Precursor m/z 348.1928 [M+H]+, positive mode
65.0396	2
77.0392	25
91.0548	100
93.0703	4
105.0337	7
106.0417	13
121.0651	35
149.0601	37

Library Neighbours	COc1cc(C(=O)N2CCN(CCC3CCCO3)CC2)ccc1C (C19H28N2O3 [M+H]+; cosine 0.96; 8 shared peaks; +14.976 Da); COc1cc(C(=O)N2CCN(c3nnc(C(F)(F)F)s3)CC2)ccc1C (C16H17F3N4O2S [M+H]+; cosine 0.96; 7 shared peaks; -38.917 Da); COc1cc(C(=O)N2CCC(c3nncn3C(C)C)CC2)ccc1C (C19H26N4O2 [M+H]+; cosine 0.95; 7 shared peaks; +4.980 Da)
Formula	C18H25N3O4
Smiles	COc1cc(C(=O)N2CCN(C3(C(N)=O)CCOC3)CC2)ccc1C
Instrument	Bruker timsTOF Pro 2
Collision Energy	60 eV
Ccs	190.1
